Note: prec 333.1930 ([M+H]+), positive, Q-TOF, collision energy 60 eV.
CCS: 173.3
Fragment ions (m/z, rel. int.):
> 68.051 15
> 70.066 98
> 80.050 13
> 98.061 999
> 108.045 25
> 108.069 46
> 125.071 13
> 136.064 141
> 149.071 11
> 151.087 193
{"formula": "C17H24N4O3", "rdbe": "8", "smiles": "COc1ccc(N2CCN(C(=O)CC3CCC(=O)N3C)CC2)nc1"}
